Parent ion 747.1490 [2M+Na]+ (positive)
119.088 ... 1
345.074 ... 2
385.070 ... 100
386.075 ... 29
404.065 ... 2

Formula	C14H14N6O4S
Instrument	Bruker timsTOF Pro 2
Collision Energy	stepped 20/40/60 eV
Ccs	250.7
